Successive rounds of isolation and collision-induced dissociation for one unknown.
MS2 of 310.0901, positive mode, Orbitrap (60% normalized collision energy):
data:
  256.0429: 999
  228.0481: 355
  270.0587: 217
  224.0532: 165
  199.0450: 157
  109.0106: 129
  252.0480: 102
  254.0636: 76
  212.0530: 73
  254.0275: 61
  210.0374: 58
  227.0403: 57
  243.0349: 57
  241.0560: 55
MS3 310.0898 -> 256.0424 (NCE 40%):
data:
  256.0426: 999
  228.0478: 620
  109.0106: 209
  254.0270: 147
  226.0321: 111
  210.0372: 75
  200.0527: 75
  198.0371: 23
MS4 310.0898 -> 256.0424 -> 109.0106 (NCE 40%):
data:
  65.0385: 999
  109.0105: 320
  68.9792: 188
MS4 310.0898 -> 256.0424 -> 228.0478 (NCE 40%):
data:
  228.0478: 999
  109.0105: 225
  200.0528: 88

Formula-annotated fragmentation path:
C18H16NO2S+ -(C4H6)-> C14H10NO2S+ -(CO)-> C13H10NOS+
What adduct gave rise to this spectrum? [M+H]+
Suggest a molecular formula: C18H15NO2S
Elucidated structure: C#CCOc1ccc(-c2nc3ccccc3s2)cc1OCC
